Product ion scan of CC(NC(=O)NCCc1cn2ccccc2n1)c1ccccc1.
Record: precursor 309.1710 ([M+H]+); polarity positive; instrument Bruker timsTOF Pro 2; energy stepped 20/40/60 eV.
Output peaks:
Strong: 145.077 [C9H9N2+]	188.083 [C10H10N3O+]
Medium: 105.071 [C8H9+]	132.069 [C8H8N2+]	133.077 [C8H9N2+]	162.103 [C9H12N3+]
Weak: 78.036	309.172 [C18H21N4O+]
Collision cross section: 174.6
